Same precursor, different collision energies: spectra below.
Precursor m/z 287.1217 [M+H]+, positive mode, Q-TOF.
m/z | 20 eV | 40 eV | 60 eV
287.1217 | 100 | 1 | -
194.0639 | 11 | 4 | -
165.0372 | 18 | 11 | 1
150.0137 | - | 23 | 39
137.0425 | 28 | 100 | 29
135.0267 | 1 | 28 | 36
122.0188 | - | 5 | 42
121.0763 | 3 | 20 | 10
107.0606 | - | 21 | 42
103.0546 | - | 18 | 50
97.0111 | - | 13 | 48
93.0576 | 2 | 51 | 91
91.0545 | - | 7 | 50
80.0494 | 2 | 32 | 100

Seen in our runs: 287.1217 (C16H19N2OS+) tops the low-energy scan, 80.0494 (C5H6N+) tops the high-energy scan.
1. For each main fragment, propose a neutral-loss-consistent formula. 194.0639 C10H12NOS+, 165.0372 C9H9OS+, 150.0137 C8H6OS+, 137.0425 C8H9S+, 135.0267 C8H7S+, 122.0188 C7H6S+, 121.0763 C7H9N2+, 107.0606 C6H7N2+
2. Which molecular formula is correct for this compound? C16H18N2OS
3. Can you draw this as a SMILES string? Cc1ccc(C2CC2C(=O)N(C)Cc2ccncc2)s1
